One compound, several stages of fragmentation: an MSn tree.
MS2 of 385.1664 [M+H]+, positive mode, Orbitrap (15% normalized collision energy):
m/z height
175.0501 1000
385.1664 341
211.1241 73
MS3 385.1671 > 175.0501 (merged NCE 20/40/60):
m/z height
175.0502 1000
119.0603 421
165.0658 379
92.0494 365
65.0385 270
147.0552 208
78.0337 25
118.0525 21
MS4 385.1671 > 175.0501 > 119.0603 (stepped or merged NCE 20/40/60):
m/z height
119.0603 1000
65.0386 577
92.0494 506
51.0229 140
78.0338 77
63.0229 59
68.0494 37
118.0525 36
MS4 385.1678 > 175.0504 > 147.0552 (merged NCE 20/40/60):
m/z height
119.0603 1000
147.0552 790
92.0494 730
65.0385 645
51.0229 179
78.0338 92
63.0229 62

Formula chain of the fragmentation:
C20H22FN4O3+ -(C11H15FN2O)-> C9H7N2O2+ -(C2O2)-> C7H7N2+
C20H22FN4O3+ -(C11H15FN2O)-> C9H7N2O2+ -(CO)-> C8H7N2O+
Neutral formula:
C20H21FN4O3
Putative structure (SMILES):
COc1cc(F)ccc1N1CCN(C(=O)c2ccc3[nH]c(=O)n(C)c3c2)CC1
